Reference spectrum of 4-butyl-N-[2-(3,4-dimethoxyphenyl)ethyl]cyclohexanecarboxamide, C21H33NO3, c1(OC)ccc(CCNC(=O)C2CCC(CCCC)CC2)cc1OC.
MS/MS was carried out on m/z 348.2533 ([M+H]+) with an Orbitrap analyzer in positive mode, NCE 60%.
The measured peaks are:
165.091 100 (C10H13O2+), 150.067 50 (C9H10O2+), 135.080 5 (C9H11O+), 135.044 5 (C8H7O2+), 134.073 9 (C9H10O+), 133.065 11 (C9H9O+), 121.065 3 (C8H9O+), 120.057 2 (C8H8O+), 118.041 2 (C8H6O+), 105.070 15 (C8H9+), 103.054 4 (C8H7+), 97.101 22 (C7H13+), 83.085 89 (C6H11+), 81.070 3 (C6H9+), 79.054 5 (C6H7+), 71.085 2 (C5H11+), 69.070 27 (C5H9+), 57.070 20 (C4H9+), 55.054 73 (C4H7+)
